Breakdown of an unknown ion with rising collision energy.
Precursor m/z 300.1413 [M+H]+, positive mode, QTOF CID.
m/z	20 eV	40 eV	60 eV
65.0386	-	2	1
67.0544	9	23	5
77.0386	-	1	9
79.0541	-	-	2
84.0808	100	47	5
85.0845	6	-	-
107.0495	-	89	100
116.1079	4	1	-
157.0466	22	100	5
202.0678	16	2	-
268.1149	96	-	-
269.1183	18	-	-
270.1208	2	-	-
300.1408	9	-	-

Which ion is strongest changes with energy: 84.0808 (C5H10N+) at the low end, 107.0495 (C7H7O+) at the high end.
Q: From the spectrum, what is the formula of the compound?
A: C15H19F2NO3
Q: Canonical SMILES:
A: COCC1CCC1NC(=O)Cc1ccc(OC(F)F)cc1
